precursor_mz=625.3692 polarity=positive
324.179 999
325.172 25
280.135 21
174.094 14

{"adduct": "[2M+Na]+", "formula": "C16H23N5O", "fragments": "324.179 C16H23N5NaO+", "instrument": "Bruker timsTOF Pro 2", "collision_energy": "20/40/60 eV combined", "ccs": "232.0"}
